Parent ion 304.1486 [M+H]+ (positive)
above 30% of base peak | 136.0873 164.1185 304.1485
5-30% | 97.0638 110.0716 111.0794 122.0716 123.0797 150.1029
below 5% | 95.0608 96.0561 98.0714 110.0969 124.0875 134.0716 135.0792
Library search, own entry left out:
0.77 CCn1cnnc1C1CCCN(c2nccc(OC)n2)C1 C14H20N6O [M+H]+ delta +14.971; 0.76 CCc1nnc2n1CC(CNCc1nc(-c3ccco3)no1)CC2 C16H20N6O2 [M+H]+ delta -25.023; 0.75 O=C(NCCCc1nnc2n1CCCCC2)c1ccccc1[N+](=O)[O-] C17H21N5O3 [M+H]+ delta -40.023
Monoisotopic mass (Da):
303.1405
Which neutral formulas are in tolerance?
C11H24F2NO4P (+0.7 ppm), C10H20F3N3O4 (+2.4 ppm), C16H21N3OS (+2.6 ppm), C13H25N3OS2 (-8.5 ppm); 29 CHNOPSFCl formulas within 10 ppm
Write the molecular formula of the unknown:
C16H21N3OS
What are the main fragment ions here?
164.1185 C9H14N3+; 150.1029 C8H12N3+; 136.0873 C7H10N3+; 122.0716 C6H8N3+; 110.0716 C5H8N3+; 96.0561 C4H6N3+
SMILES:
C1CCCCn2c(nnc2CSc2ccccc2OC)C1
Library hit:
3-{[(2-methoxyphenyl)sulfanyl]methyl}-5H,6H,7H,8H,9H,10H-[1,2,4]triazolo[4,3-a]azocine
Instrument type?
Bruker timsTOF Pro 2
CE:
20/40/60 eV combined
Collision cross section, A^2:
168.8
